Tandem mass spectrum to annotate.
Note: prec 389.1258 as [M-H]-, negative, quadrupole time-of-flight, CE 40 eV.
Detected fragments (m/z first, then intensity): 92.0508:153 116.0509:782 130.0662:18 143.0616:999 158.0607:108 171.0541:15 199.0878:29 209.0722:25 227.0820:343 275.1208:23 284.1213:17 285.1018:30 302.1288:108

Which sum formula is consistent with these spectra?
C21H18N4O4
Does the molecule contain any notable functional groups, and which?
carboxylic acid; amide; benzene ring; pyrazole
Candidate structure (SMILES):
NC(=O)c1cc(C(=O)N2Cc3ccccc3CC2C(=O)O)nn1-c1ccccc1
Compound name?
2-(5-carbamoyl-1-phenyl-1H-pyrazole-3-carbonyl)-1,2,3,4-tetrahydroisoquinoline-3-carboxylic acid
